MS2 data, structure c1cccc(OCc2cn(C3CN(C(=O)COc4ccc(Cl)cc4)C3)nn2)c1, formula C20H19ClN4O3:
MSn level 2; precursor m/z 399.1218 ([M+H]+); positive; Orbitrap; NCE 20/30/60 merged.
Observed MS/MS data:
<peak mz="80.049" i="37"/> [C5H6N+] <peak mz="95.049" i="40"/> [C6H7O+] <peak mz="113.015" i="60"/> [C6H6Cl+] <peak mz="139.005" i="56"/>
<peak mz="141.010" i="100"/> [C7H6ClO+] <peak mz="220.052" i="37"/> <peak mz="277.074" i="41"/> <peak mz="399.121" i="42"/> [C20H20ClN4O3+]
